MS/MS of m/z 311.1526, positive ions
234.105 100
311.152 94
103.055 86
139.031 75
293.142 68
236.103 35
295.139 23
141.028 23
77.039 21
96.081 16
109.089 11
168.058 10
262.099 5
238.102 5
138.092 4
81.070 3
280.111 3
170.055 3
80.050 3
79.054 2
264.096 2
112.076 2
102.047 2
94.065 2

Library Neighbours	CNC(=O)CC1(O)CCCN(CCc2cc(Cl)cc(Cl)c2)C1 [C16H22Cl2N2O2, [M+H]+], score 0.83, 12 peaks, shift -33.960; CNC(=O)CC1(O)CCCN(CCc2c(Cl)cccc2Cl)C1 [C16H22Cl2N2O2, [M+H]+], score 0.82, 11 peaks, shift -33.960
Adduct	[M+H]+
Candidate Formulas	C12H24FN2O4P (-1.4 ppm), C16H23ClN2O2 (+1.7 ppm), C14H27FO2S2 (+5.4 ppm); 32 CHNOPSFCl formulas within 10 ppm
Formula	C16H23ClN2O2
Fragments	293.142 C16H22ClN2O+, 234.105 C14H17ClN+, 168.058 C9H11ClN+, 139.031 C8H8Cl+, 109.089 C7H11N+, 103.055 C8H7+, 96.081 C6H10N+, 77.039 C6H5+
Rdbe	6
Smiles	CNC(=O)CC1(O)CCCN(CCc2cccc(Cl)c2)C1
Instrument	Bruker timsTOF Pro 2
Collision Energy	20/40/60 eV combined
Ccs	169.3
